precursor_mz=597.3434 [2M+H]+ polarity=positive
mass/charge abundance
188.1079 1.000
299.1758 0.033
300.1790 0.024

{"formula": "C18H22N2O2", "rdbe": "9", "smiles": "Cc1ccc(CNC(C)c2ccc(N3CCCC3=O)cc2)o1", "instrument": "Bruker timsTOF Pro 2", "collision_energy": "20/40/60 eV combined", "ccs": "237.4"}
